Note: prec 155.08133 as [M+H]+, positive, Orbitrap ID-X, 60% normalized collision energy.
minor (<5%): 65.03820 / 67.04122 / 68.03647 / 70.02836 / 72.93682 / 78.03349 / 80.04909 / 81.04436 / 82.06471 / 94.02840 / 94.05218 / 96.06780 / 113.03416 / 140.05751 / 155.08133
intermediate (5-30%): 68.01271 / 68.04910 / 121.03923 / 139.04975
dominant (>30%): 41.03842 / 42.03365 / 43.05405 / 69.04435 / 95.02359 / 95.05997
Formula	C7H10N2O2
Smiles	CC(C)c1[nH]ncc1C(=O)O
